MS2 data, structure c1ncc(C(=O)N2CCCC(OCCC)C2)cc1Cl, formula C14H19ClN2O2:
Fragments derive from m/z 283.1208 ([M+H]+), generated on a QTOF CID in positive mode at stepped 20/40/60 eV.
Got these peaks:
283.1213:999 139.9902:768 142.0059:586 223.0636:528 111.9954:475 82.0651:246 114.0108:220 142.1231:180 86.9994:111
Collision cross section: 167.1
